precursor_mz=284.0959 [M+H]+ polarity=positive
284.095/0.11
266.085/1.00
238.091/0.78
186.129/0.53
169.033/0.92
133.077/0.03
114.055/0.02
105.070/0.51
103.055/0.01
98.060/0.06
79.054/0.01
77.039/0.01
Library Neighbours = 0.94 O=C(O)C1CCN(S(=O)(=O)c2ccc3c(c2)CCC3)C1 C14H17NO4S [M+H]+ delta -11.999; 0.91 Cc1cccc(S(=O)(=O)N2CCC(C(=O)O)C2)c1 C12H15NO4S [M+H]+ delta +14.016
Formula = C13H17NO4S
Fragments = 266.085 C13H16NO3S+; 238.091 C12H16NO2S+; 169.033 C8H9O2S+; 105.070 C8H9+; 98.060 C5H8NO+
Name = 1-(3,4-dimethylbenzenesulfonyl)pyrrolidine-3-carboxylic acid
Smiles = Cc1ccc(S(=O)(=O)N2CCC(C(=O)O)C2)cc1C
Instrument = Bruker timsTOF Pro 2
Collision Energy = 20 eV
Ccs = 161.0
